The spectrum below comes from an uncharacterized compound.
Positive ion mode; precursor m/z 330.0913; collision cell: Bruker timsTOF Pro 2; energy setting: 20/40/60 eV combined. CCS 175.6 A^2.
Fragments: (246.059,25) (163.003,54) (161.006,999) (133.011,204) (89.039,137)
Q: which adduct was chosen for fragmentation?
[M+H]+
What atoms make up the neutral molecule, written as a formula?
C16H15N3O3S
Structure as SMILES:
Cc1nnc(C2COCCN2C(=O)c2cc3ccccc3s2)o1
What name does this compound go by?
4-(1-benzothiophene-2-carbonyl)-3-(5-methyl-1,3,4-oxadiazol-2-yl)morpholine
